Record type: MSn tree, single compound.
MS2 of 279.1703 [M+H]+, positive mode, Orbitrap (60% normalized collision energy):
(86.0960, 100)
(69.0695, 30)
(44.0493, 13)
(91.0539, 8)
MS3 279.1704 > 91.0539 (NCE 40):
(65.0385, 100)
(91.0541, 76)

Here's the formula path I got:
C15H23N2O3+ -(C8H16N2O3)-> C7H7+
Suggest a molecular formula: C15H22N2O3
Please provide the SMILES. CCC(C)C(NC(=O)NCc1ccccc1)C(=O)OC
